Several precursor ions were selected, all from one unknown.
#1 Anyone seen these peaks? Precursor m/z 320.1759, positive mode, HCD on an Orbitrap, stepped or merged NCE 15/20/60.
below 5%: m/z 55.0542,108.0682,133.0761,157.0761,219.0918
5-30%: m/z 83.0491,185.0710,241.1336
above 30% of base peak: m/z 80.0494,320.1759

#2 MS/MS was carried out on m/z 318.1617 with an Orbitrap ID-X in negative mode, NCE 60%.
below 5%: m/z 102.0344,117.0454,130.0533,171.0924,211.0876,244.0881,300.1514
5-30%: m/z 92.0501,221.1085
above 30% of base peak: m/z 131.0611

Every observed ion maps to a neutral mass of 319.1686 from 320.1759 as [M+H]+, 319.1690 from 318.1617 as [M-H]-.
FORMULA: C20H21N3O
FRAGMENTS: from the [M+H]+ precursor, 241.1336 C15H17N2O+; 185.0710 C11H9N2O+; 133.0761 C8H9N2+; 83.0491 C5H7O+; 80.0494 C5H6N+
SMILES: c12ccccc1NC(c1ccccn1)C1=C(CC(C)(C)CC1=O)N2
